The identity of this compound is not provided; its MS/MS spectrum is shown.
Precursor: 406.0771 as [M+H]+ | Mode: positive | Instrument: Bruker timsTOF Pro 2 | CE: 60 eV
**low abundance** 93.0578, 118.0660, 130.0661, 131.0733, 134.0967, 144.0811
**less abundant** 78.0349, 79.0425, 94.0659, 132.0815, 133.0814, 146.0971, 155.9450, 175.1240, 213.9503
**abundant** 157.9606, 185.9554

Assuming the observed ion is [M+H]+, M is 406.0771 - 1.0073 = 405.0698 Da.
Allowing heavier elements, C18H20BrN3O3 fits at +2.5 ppm (RDBE 10).
Breaking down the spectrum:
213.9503 C7H5BrNO2+, loss of C11H16N2O
185.9554 C6H5BrNO+, loss of C12H16N2O2
157.9606 C5H5BrN+, loss of C13H16N2O3
155.9450 C5H3BrN+, loss of C13H18N2O3
146.0971 C10H12N+, loss of C8H9BrN2O3
79.0425 C5H5N+, loss of C13H16BrN2O3
78.0349 C5H4N+, loss of C13H17BrN2O3
Confirmed: O=C(Cn1cc(Br)ccc1=O)N1CCC(O)(Cc2ccncc2)CC1 (C18H20BrN3O3).
